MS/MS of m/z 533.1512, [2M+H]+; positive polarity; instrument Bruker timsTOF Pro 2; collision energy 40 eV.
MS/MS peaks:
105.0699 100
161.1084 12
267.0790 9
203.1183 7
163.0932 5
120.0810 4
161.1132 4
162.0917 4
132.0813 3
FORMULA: C12H14N2O3S
SMILES: Cc1cccc(CS(=O)(=O)Cc2noc(C)n2)c1
